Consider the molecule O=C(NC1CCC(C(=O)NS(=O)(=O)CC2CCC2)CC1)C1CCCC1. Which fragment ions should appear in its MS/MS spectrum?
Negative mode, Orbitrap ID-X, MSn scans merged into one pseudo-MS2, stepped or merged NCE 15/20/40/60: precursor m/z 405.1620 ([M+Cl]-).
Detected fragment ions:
369.1851 : 1.00 (C18H29N2O4S-) | 148.0437 : 0.79 (C5H10NO2S-) | 41.9983 : 0.33 (CNO-) | 79.9810 : 0.11 (H2NO2S-) | 78.9733 : 0.09 (HNO2S-) | 219.1504 : 0.09 (C13H19N2O-) | 237.1609 : 0.04 (C13H21N2O2-)
